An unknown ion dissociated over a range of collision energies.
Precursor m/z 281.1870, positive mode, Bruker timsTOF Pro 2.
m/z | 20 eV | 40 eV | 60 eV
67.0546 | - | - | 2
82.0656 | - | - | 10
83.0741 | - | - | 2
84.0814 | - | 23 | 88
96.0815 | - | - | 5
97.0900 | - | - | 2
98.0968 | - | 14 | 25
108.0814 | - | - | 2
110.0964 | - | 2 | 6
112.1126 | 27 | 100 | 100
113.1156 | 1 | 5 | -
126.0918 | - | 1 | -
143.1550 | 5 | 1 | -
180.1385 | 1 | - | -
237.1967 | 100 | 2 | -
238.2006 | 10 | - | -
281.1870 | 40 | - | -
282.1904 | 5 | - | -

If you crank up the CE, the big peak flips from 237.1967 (C14H25N2O+) to 112.1126 (C7H14N+).
ADDUCT	[M+H]+
FORMULA	C15H24N2O3
SMILES	CCN1CCCC1CN(C)C(=O)C1(C(=O)O)CC=CC1
